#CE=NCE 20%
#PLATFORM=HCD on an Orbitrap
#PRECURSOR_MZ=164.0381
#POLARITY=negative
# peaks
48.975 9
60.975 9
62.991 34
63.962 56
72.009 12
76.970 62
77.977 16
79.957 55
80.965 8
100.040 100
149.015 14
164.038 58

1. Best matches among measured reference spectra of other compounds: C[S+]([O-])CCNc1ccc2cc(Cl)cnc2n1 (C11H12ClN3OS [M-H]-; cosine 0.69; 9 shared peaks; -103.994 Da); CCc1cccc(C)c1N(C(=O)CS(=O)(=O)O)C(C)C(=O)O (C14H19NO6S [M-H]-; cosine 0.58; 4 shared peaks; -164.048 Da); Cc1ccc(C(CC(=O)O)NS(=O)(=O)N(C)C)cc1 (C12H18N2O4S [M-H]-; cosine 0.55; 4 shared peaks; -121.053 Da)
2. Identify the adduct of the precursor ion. [M-H]-
3. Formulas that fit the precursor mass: C6H4FN5 (+1.8 ppm), C5H11NO3S (-3.6 ppm)
4. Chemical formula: C5H11NO3S
5. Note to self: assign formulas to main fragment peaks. 149.015 C4H7NO3S-, 100.040 C4H6NO2-, 79.957 O3S-, 72.009 C2H2NO2-, 62.991 CH3OS-, 60.975 CHOS-, 48.975 HOS-
6. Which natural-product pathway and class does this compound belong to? Amino acids and Peptides; Small peptides
7. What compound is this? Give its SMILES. C[S+]([O-])CCC(N)C(=O)O
